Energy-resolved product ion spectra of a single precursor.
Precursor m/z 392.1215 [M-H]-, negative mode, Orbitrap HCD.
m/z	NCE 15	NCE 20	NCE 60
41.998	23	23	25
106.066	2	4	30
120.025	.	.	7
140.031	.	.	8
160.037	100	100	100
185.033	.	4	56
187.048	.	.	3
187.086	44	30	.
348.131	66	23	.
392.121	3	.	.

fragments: 348.131 C18H17F3N3O-; 187.086 C11H11N2O-; 185.033 C8H4F3N2-; 160.037 C7H5F3N-; 106.066 C7H8N-; 41.998 CNO-
formula: C19H18F3N3O3
smiles: C1C(CNC(=O)Nc2ccccc2C(F)(F)F)OC(=O)N1c1ccc(C)cc1
